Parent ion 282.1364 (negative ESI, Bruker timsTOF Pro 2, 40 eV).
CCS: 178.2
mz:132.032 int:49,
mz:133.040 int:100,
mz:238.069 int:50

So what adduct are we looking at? [M-H]-. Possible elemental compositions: C15H17N5O (+1.3 ppm), C13H22N3O2P (-4.5 ppm), C14H22ClN3O (-5.2 ppm), C10H17F4N5 (+5.9 ppm), C11H23ClFN3O2 (-9.2 ppm); 17 CHNOPSFCl formulas within 10 ppm. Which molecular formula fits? C15H17N5O. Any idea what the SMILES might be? CCC(Nc1ncnc2nc[nH]c12)c1ccccc1OC.
